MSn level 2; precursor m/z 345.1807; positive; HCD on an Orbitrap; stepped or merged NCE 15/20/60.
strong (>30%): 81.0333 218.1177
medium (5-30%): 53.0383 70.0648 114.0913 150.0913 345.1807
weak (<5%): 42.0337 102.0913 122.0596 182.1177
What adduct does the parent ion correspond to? [M+H]+. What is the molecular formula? C19H24N2O4. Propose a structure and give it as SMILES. CCOc1ccccc1NC(=O)N(Cc1ccco1)C1CCOCC1.
